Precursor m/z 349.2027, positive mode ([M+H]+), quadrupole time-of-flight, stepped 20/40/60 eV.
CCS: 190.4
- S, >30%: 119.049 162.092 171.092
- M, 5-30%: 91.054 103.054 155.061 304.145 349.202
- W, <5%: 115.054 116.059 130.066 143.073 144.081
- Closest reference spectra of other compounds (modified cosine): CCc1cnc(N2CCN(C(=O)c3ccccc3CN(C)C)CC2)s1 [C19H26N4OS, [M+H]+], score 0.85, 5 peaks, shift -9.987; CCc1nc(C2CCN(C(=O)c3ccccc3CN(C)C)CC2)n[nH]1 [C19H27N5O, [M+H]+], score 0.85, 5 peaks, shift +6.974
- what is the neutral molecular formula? C21H24N4O
- Key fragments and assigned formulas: 171.092 C11H11N2+; 162.092 C10H12NO+; 119.049 C8H7O+
- Please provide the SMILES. CN(C)Cc1ccccc1C(=O)NCc1cccc(-c2cnn(C)c2)c1
- Which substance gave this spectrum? 2-[(dimethylamino)methyl]-N-{[3-(1-methyl-1H-pyrazol-4-yl)phenyl]methyl}benzamide
